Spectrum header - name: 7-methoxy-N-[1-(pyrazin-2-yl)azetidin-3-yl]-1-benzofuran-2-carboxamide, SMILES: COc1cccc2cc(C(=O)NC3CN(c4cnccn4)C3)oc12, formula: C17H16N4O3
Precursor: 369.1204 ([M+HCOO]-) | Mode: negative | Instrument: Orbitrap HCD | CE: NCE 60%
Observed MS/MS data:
41.998 19 CNO-
44.998 10
104.026 4
117.034 5
132.021 100
147.044 45 C9H7O2-
